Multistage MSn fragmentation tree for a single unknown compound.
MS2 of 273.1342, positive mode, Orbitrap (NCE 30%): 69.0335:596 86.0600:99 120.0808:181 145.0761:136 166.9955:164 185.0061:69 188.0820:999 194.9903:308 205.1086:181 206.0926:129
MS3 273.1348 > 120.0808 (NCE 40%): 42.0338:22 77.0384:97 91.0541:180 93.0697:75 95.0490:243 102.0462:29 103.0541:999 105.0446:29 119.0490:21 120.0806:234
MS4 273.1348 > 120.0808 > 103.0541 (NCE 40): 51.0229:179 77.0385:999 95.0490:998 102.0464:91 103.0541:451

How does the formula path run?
C14H17N4O2+ -(C6H7N3O2)-> C8H10N+ -(H3N)-> C8H7+
Ion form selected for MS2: [M+H]+
What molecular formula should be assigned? C14H16N4O2
Canonical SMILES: O=C(NC(Cc1ccccc1)c1n[nH]c(=O)[nH]1)C1CC1
